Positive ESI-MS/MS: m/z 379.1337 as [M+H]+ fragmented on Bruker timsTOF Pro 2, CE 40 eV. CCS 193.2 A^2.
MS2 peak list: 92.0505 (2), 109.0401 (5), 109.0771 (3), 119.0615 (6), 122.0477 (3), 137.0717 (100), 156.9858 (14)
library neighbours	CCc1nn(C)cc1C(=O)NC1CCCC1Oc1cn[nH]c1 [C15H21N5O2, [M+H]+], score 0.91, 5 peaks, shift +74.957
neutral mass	378.1259
formula	C18H20ClFN4O2
fragments	156.9858 C7H3ClFO+; 109.0401 C5H5N2O+
rdbe	10
groups	amide, benzene ring, piperazine, pyrazole, aryl fluoride, aryl chloride
smiles	CC(C)c1[nH]ncc1C(=O)N1CCN(C(=O)c2ccc(Cl)cc2F)CC1
